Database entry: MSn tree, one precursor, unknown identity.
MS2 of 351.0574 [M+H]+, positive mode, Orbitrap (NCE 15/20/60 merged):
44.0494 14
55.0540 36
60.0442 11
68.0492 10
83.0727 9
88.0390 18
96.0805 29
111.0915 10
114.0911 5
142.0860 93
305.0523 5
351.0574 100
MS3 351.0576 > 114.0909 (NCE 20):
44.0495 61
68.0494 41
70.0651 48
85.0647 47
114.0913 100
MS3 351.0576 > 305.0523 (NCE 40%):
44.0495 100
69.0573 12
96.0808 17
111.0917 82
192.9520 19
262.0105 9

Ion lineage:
C13H17ClFN2O4S+ -(C7H5ClFNO3S)-> C6H12NO+
C13H17ClFN2O4S+ -(CH2O2)-> C12H15ClFN2O2S+
{"formula": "C13H16ClFN2O4S", "smiles": "O=C(O)CN1CCC(NS(=O)(=O)c2cc(F)cc(Cl)c2)CC1"}
